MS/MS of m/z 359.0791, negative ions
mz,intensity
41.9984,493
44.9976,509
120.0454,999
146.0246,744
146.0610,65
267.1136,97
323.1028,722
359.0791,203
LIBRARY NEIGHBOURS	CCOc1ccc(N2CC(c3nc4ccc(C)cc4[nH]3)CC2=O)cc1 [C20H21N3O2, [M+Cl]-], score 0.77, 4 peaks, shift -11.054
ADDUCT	[M+Cl]-
CANDIDATE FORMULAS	C12H17N6O3P (-0.9 ppm), C16H15F3N2O2 (+3.5 ppm), C18H16N2O4 (-4.0 ppm), C14H12N8O2 (+4.2 ppm); 32 CHNOPSFCl formulas within 5 ppm
FORMULA	C18H16N2O4
FRAGMENTS	323.1028 C18H15N2O4-, 267.1136 C16H15N2O2-, 146.0610 C9H8NO-, 146.0246 C8H4NO2-, 120.0454 C7H6NO-, 41.9984 CNO-
DIAGNOSTIC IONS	41.9984 = cyanate
SMILES	c1ccc2c(c1)C(=O)N(CCN1C(=O)c3ccccc3C1O)C2O
INSTRUMENT	Orbitrap ID-X, MSn scans merged into one pseudo-MS2
COLLISION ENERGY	merged NCE 15/20/40/60
